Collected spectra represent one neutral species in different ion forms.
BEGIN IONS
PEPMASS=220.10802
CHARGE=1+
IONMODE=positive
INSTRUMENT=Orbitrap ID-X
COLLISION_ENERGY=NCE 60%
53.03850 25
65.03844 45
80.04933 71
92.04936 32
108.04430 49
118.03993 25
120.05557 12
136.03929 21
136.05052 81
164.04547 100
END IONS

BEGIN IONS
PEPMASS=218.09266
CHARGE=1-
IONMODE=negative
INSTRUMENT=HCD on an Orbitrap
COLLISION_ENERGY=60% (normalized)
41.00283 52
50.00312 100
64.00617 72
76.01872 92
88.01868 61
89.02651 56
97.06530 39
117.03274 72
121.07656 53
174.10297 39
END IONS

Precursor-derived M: 219.1007 from 220.10802 as [M+H]+; 219.0999 from 218.09266 as [M-H]-.
Question: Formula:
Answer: C11H13N3O2
Question: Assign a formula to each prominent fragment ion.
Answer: from the [M+H]+ precursor, 164.04547 C7H6N3O2+; 136.05052 C6H6N3O+; 120.05557 C6H6N3+; 118.03993 C6H4N3+
Question: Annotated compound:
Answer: 1-(butan-2-yl)-1H-pyrazolo[3,4-b]pyridine-5-carboxylic acid
Question: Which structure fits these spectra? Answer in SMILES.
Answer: CC(CC)n1ncc2cc(C(=O)O)cnc21
